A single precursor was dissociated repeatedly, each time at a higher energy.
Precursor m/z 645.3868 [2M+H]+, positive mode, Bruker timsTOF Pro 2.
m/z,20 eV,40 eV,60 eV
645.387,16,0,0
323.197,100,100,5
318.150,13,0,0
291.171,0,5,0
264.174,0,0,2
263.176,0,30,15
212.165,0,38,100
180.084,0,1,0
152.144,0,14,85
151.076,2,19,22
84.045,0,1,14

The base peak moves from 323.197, C17H27N2O4+, at the lowest energy to 212.165, C12H22NO2+, at the highest.
Question: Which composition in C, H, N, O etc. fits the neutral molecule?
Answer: C17H26N2O4
Question: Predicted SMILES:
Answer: COC(=O)C1CC(C2CCCCC2)CN1C(=O)C1CCC(=O)N1
Question: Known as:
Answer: methyl 4-cyclohexyl-1-(5-oxopyrrolidine-2-carbonyl)pyrrolidine-2-carboxylate
